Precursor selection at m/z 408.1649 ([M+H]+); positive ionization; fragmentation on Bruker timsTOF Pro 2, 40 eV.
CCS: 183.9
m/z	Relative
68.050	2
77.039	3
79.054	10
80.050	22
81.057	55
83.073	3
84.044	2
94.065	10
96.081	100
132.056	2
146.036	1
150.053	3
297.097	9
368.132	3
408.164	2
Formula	C19H20F3N5O2
Fragments	297.097 C13H12F3N4O+, 96.081 C6H10N+, 94.065 C6H8N+, 80.050 C5H6N+, 79.054 C6H7+
Rdbe	11
Groups	amide, tertiary amine, pyridine, pyrrolidine, trifluoromethyl, alkyne
Smiles	C#CCCN(C)CC(=O)N1CCC(c2nc(-c3ccccn3)no2)(C(F)(F)F)C1
